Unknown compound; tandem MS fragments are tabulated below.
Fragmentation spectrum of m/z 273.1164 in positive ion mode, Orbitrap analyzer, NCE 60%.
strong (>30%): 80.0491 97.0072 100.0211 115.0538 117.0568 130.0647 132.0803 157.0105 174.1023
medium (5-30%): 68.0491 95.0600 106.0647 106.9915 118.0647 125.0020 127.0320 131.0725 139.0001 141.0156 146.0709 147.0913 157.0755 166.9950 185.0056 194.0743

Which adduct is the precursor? [M+H]+. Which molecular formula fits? C14H16N4S. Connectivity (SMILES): c1cncc(C2CCCN2c2nc(C3CC3)ns2)c1.
